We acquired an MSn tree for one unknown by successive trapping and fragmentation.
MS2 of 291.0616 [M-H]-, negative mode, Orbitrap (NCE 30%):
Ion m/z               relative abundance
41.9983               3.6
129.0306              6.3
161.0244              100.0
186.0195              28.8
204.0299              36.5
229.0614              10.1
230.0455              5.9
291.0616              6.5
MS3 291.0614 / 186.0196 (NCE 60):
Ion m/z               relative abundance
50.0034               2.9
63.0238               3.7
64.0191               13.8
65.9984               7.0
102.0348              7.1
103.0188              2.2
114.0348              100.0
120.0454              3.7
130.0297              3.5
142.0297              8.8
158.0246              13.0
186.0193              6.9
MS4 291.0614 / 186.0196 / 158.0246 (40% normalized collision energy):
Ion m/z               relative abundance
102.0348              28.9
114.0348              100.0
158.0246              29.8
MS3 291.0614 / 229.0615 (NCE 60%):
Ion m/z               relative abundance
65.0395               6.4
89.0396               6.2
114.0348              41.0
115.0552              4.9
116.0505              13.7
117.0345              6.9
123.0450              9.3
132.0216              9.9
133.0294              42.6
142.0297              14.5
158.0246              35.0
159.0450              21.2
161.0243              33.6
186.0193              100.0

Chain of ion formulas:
C13H11N2O6-, minus C3H7NO3 gives C10H4NO3-, minus CO gives C9H4NO2-
C13H11N2O6-, minus CH2O3 gives C12H9N2O3-
What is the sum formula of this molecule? C13H12N2O6. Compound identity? HADA. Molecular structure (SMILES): NC(CNC(=O)c1cc2ccc(O)cc2oc1=O)C(=O)O.
